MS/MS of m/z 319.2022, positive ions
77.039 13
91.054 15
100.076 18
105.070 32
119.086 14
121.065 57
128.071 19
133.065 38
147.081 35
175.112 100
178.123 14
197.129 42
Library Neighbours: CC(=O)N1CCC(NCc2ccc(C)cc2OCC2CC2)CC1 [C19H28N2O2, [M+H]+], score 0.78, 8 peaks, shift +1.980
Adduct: [M+H]+
Formula: C18H26N2O3
Diagnostic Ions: 91.054 = benzyl/tropylium, 77.039 = phenyl
Smiles: CC(=O)NC(C)(C)C(=O)NCc1ccc(C)cc1OCC1CC1
Instrument: Bruker timsTOF Pro 2
Collision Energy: stepped 20/40/60 eV
Ccs: 182.8
